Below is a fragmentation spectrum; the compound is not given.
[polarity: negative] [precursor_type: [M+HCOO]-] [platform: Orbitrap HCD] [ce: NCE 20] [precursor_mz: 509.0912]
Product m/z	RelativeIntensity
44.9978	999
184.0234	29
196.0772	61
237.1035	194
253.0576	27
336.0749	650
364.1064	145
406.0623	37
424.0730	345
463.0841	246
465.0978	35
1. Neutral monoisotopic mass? 464.0930
2. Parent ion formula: C22H17F4N4O4S-
3. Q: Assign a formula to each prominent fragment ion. 463.0841 C21H15F4N4O2S-
4. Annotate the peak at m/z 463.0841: C21H15F4N4O2S-
5. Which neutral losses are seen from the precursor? CH2O2 (formic acid from the adduct) to 463.0841
6. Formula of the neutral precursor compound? C21H16F4N4O2S
7. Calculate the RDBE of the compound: 14
8. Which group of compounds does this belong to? Imidazolidines
9. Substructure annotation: amide; lactam; aniline nitrogen; nitrile; benzene ring; trifluoromethyl; aryl fluoride
10. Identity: Enzalutamide
11. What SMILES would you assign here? c1cc(C#N)c(C(F)(F)F)cc1N1C(=O)C(C)(C)N(c2ccc(C(=O)NC)c(F)c2)C1=S
